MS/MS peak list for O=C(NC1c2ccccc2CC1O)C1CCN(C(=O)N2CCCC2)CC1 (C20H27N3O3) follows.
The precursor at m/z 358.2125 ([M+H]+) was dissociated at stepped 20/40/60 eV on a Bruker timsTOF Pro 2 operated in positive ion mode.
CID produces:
- Abundant: 84.081 [C5H10N+] 98.060 [C5H8NO+] 112.076 [C6H10NO+] 132.081 [C9H10N+] 133.065 [C9H9O+] 155.082 [C7H11N2O2+] 340.203 [C20H26N3O2+] 358.214 [C20H28N3O3+]
